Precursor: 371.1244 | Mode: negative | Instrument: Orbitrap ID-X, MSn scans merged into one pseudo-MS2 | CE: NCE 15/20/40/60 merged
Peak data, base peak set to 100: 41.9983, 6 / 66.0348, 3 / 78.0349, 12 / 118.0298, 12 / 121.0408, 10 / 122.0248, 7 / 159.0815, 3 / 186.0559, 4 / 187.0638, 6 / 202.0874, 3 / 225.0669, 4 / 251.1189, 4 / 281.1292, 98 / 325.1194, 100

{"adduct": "[M+HCOO]-", "formula": "C18H18N2O4", "neutral_losses": "CH2O2 (formic acid from the adduct) to 325.1194", "diagnostic_ions": "41.9983 = cyanate", "smiles": "COc1ccc(C(NC(=O)c2cc(C(=O)O)ccn2)C2CC2)cc1"}
